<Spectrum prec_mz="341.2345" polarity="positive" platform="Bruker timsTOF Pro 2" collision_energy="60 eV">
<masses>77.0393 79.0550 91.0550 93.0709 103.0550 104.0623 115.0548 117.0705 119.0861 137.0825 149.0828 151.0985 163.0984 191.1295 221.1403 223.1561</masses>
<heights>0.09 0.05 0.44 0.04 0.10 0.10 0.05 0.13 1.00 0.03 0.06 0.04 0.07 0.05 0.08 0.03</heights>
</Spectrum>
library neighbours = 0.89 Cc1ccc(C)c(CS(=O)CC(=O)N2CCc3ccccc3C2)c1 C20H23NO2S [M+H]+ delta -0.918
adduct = [M+H]+
formula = C20H28N4O
fragments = 119.0861 C9H11+, 117.0705 C9H9+, 91.0550 C7H7+
diagnostic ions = 91.0550 = benzyl/tropylium; 77.0393 = phenyl
name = [1-(6-{[(2,3-dimethylphenyl)methyl](methyl)amino}pyrimidin-4-yl)piperidin-3-yl]methanol
smiles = Cc1cccc(CN(C)c2cc(N3CCCC(CO)C3)ncn2)c1C
